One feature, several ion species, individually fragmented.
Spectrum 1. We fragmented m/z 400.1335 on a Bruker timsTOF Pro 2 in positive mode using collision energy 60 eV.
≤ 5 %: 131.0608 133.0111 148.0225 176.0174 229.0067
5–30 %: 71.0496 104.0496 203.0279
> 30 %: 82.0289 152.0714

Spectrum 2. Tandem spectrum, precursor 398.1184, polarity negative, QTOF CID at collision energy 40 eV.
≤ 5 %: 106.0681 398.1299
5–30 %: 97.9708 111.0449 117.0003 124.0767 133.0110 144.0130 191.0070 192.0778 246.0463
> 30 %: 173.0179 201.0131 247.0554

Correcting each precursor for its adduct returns 399.1262 from 400.1335 as [M+H]+; 399.1257 from 398.1184 as [M-H]-.
{"formula": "C20H21N3O4S", "fragments": "from the [M-H]- precursor, 246.0463 C12H10N2O2S-, 201.0131 C10H5N2OS-, 173.0179 C9H5N2S-, 124.0767 C7H10NO-", "smiles": "c1(NC(=O)c2c(C)noc2C(C)C)nc(-c2ccccc2)c(C(=O)OCC)s1"}
